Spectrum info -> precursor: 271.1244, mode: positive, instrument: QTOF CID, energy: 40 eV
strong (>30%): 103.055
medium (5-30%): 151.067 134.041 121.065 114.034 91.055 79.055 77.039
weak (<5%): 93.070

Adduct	[M+H]+
Precursor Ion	C16H16FN2O+
Fragments	151.067 C8H8FN2+; 134.041 C8H5FN+; 121.065 C8H9O+; 114.034 C8H4N+; 103.055 C8H7+; 91.055 C7H7+; 79.055 C6H7+; 77.039 C6H5+
Diagnostic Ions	91.055 = benzyl/tropylium, 77.039 = phenyl
Formula	C16H15FN2O
Groups	alcohol; secondary amine; nitrile; benzene ring; aryl fluoride
Name	2-fluoro-5-{[(2-hydroxy-1-phenylethyl)amino]methyl}benzonitrile
Smiles	N#Cc1cc(CNC(CO)c2ccccc2)ccc1F
